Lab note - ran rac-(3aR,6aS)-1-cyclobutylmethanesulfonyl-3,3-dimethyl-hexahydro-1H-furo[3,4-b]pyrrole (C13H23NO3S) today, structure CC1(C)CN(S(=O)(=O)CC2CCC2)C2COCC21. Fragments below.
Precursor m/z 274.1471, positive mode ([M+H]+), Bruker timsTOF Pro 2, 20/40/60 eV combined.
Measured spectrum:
big peaks (above 30% of base peak): 142.1235 [C8H16NO+]	188.0749 [C8H14NO2S+]
mid-size peaks (5-30%): 111.0813 [C7H11O+]	274.1482 [C13H24NO3S+]
small peaks (below 5%): 109.0657 [C7H9O+]	141.0381	142.0697 [C7H12NS+]	210.1858
